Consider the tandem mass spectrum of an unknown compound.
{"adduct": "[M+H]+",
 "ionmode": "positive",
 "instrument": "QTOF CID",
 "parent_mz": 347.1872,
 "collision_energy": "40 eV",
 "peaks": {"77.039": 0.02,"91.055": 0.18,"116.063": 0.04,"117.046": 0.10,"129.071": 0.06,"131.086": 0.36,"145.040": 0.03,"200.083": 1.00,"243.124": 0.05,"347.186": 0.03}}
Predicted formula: C21H22N4O. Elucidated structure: c1ccc2c(c1)CN(C(=O)c1nc(CC)n(-c3ccccc3)n1)C(C)C2. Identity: 2-(5-ethyl-1-phenyl-1H-1,2,4-triazole-3-carbonyl)-3-methyl-1,2,3,4-tetrahydroisoquinoline.
